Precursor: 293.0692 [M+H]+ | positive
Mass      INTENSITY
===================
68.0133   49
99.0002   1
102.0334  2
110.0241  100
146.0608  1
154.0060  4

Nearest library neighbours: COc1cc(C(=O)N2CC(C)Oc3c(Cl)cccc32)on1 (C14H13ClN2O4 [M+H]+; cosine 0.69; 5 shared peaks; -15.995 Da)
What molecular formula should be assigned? C14H13ClN2O3
Label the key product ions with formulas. 154.0060 C7H5ClNO+; 110.0241 C5H4NO2+; 68.0133 C3H2NO+
Functional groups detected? amide, benzene ring, aryl chloride
Connectivity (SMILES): Cc1ocnc1C(=O)N1CC(C)Oc2c(Cl)cccc21
MS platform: Bruker timsTOF Pro 2
Energy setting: 60 eV
Collision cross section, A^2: 159.1
